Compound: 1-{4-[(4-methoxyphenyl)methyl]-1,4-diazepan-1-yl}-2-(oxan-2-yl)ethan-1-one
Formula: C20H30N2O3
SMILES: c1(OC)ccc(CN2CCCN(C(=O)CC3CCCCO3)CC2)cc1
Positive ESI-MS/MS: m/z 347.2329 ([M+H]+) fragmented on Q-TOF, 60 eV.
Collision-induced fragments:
>30%	121.065 [C8H9O+]
5-30%	77.039 [C6H5+], 78.047 [C6H6+], 91.055 [C7H7+]
<5%	106.042 [C7H6O+]
Collision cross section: 181.6
